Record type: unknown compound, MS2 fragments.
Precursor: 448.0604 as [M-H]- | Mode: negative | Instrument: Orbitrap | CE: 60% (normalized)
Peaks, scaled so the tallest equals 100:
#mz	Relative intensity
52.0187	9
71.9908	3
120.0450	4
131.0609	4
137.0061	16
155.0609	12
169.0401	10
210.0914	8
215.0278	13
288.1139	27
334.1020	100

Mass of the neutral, [M-H]- basis: 448.0604 + 1.0073 = 449.0677 Da
Taking C20H17F2N3O3S2 from the 169 candidates at 5 ppm (-0.6 ppm error, RDBE 13).
Breaking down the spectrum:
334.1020 C19H16N3OS-, loss of CF2O2S
288.1139 C18H14N3O-, loss of C2H2F2O2S2
155.0609 C10H7N2-, loss of C10H9F2NO3S2
120.0450 C7H6NO-, loss of C13H10F2N2O2S2
The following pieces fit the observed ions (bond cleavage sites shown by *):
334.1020 *c1ccccc1C(=O)Nc1c2c(nn1-c1ccc(C)cc1)CSC2
120.0450 *NC(=O)c1ccccc1*
Formula C20H17F2N3O3S2 - structure Cc1ccc(-n2nc3c(c2NC(=O)c2ccccc2S(=O)(=O)C(F)F)CSC3)cc1.
